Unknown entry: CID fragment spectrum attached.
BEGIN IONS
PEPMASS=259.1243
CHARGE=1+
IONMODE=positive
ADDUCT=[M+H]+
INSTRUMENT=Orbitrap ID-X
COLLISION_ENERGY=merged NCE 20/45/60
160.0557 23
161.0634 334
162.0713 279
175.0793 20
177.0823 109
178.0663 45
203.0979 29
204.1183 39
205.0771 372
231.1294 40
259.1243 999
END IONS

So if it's [M+H]+, the molecule itself is 259.1243 - 1.0073 = 258.1170 Da.
Of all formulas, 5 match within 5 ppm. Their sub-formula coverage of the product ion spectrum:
C7H17ClF2N6 -0.4 ppm, 32%
C15H15FN2O +0.7 ppm, 100%
C17H19Cl -2.0 ppm, 0%
C7H19FN4O3S +3.2 ppm, 48%
Chosen: C15H15FN2O. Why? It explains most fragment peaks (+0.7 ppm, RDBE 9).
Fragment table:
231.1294 C14H16FN2+, loss of carbon monoxide (CO)
205.0771 C11H10FN2O+, loss of C4H6
177.0823 C10H10FN2+, loss of C5H6O
162.0713 C10H9FN+, loss of C5H7NO
161.0634 C10H8FN+, loss of C5H8NO
Candidate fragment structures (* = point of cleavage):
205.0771 *NC(=O)c1cc(C)nc2cc(F)ccc12
162.0713 *c1cc(C)nc2cc(F)ccc12
161.0634 *c1cc(C)nc2cc(F)ccc12
Result: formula C15H15FN2O, SMILES Cc1cc(C(=O)NCC2CC2)c2ccc(F)cc2n1
